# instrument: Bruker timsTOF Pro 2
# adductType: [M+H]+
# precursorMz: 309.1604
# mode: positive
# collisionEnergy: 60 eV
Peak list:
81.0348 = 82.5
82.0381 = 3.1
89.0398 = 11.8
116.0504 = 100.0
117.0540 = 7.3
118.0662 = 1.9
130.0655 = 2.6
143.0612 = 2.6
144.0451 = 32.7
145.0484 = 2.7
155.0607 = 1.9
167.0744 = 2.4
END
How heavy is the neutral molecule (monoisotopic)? 308.1525
MS2 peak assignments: 144.0451 C9H6NO+; 116.0504 C8H6N+; 81.0348 C5H5O+
Propose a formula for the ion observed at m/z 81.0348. C5H5O+
Give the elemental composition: C19H20N2O2
Detected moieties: amide; benzene ring; indole; furan
Any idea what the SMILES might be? O=C(c1ccc2cc[nH]c2c1)N(Cc1ccco1)C1CCCC1
